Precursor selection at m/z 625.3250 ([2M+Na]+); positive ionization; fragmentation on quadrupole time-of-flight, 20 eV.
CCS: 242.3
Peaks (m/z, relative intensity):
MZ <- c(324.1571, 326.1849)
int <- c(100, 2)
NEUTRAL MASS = 301.1678
FORMULA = C18H23NO3
PRECURSOR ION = C36H46N2NaO6+
